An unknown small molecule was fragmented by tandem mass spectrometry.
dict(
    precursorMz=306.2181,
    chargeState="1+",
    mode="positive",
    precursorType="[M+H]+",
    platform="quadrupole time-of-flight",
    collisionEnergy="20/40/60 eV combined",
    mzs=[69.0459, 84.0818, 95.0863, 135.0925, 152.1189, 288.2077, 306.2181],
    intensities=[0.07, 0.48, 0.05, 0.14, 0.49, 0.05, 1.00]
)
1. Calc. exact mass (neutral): 305.2103
2. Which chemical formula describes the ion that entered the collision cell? C17H28N3O2+
3. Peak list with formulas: 152.1189 C8H14N3+, 135.0925 C8H11N2+, 84.0818 C5H10N+
4. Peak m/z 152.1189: C8H14N3+
5. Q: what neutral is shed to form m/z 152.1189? C9H14O2
6. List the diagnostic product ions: 84.0818 = tetrahydropyridinium (piperidine type)
7. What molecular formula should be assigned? C17H27N3O2
8. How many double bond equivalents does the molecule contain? 6
9. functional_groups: amide, piperidine, imidazole
10. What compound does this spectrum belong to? 2-(2-ethyloxan-4-yl)-1-[2-(1H-imidazol-2-yl)piperidin-1-yl]ethan-1-one
11. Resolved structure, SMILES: CCC1CC(CC(=O)N2CCCCC2c2ncc[nH]2)CCO1
